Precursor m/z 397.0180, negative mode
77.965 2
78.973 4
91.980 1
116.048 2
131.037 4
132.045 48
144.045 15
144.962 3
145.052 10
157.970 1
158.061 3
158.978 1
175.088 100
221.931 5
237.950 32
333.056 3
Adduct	[M-H]-
Neutral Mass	398.0259
Formula	C17H16Cl2N2O3S
Fragments	237.950 C7H6Cl2NO2S-; 221.931 C7H4Cl2O2S-; 175.088 C10H11N2O-; 144.045 C9H6NO-; 132.045 C8H6NO-
Groups	lactam; sulfonamide; benzene ring; aryl chloride
Smiles	O=C1Cc2ccccc2N1CCNS(=O)(=O)Cc1cc(Cl)cc(Cl)c1
Instrument	Bruker timsTOF Pro 2
Collision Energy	40 eV
Ccs	184.8
